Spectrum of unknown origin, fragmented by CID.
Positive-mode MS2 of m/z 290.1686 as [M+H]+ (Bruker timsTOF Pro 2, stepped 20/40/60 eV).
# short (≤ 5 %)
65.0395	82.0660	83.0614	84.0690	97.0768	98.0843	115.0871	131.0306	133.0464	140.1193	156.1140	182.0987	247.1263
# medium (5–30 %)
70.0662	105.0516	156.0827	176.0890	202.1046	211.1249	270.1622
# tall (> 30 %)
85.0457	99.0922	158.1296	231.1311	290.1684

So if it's [M+H]+, the molecule itself is 290.1686 - 1.0073 = 289.1613 Da.
There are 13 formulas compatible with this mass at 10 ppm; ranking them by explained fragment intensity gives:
C13H21F2N3O2 +3.9 ppm, 81%
C13H24FN3OS -3.8 ppm, 47%
C16H20FN3O +7.9 ppm, 47%
C12H23N3O5 -8.5 ppm, 42%
C16H20FN3O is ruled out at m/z 105.0516, a fragment that C13H21F2N3O2 explains as C5H7F2+.
Of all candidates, C13H21F2N3O2 explains the product ions best (+3.9 ppm, RDBE 4).
Product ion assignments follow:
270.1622 C13H21FN3O2+, loss of hydrogen fluoride (FH)
231.1311 C11H17F2N2O+, loss of C2H5NO
202.1046 C10H14F2NO+, loss of C3H8N2O
158.1296 C7H16N3O+, loss of C6H6F2O
105.0516 C5H7F2+, loss of C8H15N3O2
99.0922 C5H11N2+, loss of C8H11F2NO2
85.0457 C5H6F+, loss of C8H16FN3O2
Candidate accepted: CNC(=O)CN1CCN(C(=O)C2CCC(F)(F)C2)CC1, C13H21F2N3O2.
